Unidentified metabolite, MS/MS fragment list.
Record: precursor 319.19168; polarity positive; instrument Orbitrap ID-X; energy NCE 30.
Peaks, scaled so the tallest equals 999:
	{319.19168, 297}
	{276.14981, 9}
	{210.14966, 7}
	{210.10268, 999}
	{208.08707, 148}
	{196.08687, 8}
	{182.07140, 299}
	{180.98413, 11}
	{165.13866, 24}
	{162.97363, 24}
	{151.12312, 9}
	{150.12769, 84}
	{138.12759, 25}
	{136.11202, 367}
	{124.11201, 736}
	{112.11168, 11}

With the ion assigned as [M+H]+, the free molecule has mass 319.19168 - 1.0073 = 318.1844.
Within 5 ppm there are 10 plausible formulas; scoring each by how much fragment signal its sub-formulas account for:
C20H22N4 -0.1 ppm, 98%
C10H20F2N10 +1.1 ppm, 93%
C12H26N6O2S +1.9 ppm, 45%
Top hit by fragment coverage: C20H22N4 [-0.1 ppm, RDBE 12]
Interpretation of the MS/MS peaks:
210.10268 C13H12N3+, loss of C7H11N
208.08707 C13H10N3+, loss of C7H13N
182.07140 C11H8N3+, loss of C9H15N
136.11202 C9H14N+, loss of C11H9N3
124.11201 C8H14N+, loss of C12H9N3
Observed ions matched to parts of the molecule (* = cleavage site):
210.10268 *C1CN(c2cc(C#N)c3ccccc3n2)C1
208.08707 *C1CN(c2cc(C#N)c3ccccc3n2)C1
124.11201 *C(*)N1CC2CCCC2C1
Assigned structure C1CC2CN(C3CN(c4cc(C#N)c5ccccc5n4)C3)CC2C1; molecular formula C20H22N4.
